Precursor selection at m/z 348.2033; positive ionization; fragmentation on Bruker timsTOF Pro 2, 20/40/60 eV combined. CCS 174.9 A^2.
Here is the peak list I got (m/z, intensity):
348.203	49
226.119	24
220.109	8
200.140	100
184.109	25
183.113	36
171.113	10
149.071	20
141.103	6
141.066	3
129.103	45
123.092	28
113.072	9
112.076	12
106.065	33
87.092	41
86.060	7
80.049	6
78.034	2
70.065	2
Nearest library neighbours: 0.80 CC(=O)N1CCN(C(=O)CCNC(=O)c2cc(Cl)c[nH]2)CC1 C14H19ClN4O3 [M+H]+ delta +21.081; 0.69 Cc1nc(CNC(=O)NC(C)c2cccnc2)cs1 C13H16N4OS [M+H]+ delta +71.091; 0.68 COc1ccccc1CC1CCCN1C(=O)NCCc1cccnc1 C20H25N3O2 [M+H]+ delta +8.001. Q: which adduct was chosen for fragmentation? [M+H]+. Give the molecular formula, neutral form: C17H25N5O3. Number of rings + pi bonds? 8. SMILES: c1ccncc1C(C)NC(=O)NCCC(=O)N1CCN(C(C)=O)CC1. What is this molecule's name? 3-[3-(4-acetylpiperazin-1-yl)-3-oxopropyl]-1-[1-(pyridin-3-yl)ethyl]urea.
